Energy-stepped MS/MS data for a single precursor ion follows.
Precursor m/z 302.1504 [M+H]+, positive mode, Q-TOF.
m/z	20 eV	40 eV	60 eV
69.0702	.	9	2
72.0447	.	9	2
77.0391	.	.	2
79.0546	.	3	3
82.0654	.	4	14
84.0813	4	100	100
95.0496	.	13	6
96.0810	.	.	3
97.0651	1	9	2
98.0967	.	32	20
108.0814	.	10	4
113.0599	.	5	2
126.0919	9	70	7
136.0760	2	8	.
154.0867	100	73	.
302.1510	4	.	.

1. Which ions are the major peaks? 126.0919 C7H12NO+; 98.0967 C6H12N+; 95.0496 C6H7O+; 84.0813 C5H10N+; 82.0654 C5H8N+
2. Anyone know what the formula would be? C16H19N3O3
3. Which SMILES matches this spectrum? COc1ccccc1-c1noc(C2CCCCN(C)C2=O)n1
